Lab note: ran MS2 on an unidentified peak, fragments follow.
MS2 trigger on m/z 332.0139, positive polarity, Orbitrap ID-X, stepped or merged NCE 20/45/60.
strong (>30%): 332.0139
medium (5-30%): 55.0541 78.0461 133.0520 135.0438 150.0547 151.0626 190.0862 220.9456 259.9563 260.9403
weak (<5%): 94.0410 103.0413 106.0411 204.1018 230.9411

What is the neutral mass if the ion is [M+H]+? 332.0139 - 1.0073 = 331.0066 Da.
Elemental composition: C12H14INO2, -0.9 ppm, RDBE 6.
Sub-formulas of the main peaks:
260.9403 C8H6IO2+, loss of C4H9N
259.9563 C8H7INO+, loss of C4H8O
220.9456 C6H6IO+, loss of C6H9NO
151.0626 C8H9NO2+, loss of C4H6I
133.0520 C8H7NO+, loss of C4H8IO
78.0461 C6H6+, loss of C6H9INO2
55.0541 C4H7+, loss of C8H8INO2
Cleaved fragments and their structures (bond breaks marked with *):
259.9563 *N=C(*)c1cccc(OC)c1I
220.9456 *Oc1cccc(*)c1I
55.0541 *CC(*)(C)C
The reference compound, COc1cccc(C2=NC(C)(C)CO2)c1I, has the formula C12H14INO2.
